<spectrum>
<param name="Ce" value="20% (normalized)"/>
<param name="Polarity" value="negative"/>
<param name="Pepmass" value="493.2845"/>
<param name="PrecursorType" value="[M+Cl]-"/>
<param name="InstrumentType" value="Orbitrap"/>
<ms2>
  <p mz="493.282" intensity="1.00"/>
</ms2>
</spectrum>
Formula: C27H42N2O4
